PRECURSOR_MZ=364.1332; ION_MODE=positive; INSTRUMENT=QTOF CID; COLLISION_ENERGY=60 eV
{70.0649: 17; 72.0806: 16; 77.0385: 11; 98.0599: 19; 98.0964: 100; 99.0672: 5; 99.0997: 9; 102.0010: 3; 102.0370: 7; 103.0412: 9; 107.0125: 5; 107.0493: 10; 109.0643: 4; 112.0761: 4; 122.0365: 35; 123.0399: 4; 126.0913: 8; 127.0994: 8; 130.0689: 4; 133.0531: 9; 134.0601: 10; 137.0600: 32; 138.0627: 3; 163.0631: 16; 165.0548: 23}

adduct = [M+H]+
formula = C17H21N3O4S
rdbe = 9
smiles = COc1cc(OC)cc(-c2nnc(SC(C)C(=O)N3CCCC3)o2)c1
